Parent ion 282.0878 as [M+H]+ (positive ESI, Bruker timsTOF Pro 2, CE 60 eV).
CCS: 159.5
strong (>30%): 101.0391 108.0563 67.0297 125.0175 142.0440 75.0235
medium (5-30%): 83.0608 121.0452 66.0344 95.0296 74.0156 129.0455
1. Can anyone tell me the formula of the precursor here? C13H14F2N3S+
2. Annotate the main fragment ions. 142.0440 C5H8N3S+, 125.0175 C5H5N2S+, 121.0452 C8H6F+, 108.0563 C5H6N3+, 101.0391 C8H5+, 95.0296 C6H4F+, 75.0235 C6H3+
3. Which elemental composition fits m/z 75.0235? C6H3+
4. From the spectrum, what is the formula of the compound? C13H13F2N3S
5. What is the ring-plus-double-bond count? 8
6. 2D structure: Cc1cc(N)nc(SC(C)c2c(F)cccc2F)n1
